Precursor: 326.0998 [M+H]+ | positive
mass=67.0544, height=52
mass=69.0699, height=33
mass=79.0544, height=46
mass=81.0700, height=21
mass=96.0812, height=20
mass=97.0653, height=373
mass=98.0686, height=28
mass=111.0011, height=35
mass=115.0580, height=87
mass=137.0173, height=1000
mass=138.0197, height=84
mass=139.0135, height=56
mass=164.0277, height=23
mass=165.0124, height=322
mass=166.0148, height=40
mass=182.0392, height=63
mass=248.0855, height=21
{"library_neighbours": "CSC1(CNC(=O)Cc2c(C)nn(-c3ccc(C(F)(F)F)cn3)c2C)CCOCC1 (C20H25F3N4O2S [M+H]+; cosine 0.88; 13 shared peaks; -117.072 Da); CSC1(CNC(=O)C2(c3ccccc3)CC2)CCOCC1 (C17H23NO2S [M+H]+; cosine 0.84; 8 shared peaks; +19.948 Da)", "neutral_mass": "325.0919", "candidate_formulas": "C14H19N3O2S2 (+2.0 ppm), C9H20ClF3N3O2P (-2.6 ppm), C13H15F4NO4 (-3.7 ppm), C9H11F4N7O2 (+4.6 ppm), C9H19F4N3OS2 (+6.0 ppm); 61 CHNOPSFCl formulas within 10 ppm", "formula": "C14H19N3O2S2", "precursor_ion": "C14H20N3O2S2+", "smiles": "CSC1(CNC(=O)Cc2cn3ccsc3n2)CCOCC1", "instrument": "Bruker timsTOF Pro 2", "collision_energy": "40 eV", "ccs": "181.0"}
